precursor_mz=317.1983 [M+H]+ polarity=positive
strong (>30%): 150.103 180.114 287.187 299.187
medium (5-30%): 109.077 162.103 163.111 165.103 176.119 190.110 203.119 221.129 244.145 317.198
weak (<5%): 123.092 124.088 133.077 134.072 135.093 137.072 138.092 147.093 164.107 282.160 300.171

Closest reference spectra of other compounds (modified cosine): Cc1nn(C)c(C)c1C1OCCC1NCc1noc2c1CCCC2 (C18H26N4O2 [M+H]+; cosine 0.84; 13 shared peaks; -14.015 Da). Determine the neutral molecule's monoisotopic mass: 316.1899. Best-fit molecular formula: C17H24N4O2. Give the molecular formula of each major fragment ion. 299.187 C17H23N4O+, 287.187 C16H23N4O+, 180.114 C9H14N3O+, 165.103 C9H13N2O+, 150.103 C8H12N3+. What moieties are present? secondary amine, pyrazole. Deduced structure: Cc1c(C2OCCC2NCc2noc3c2CCCC3)cnn1C. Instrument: Bruker timsTOF Pro 2. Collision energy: 20 eV. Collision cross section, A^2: 176.8.
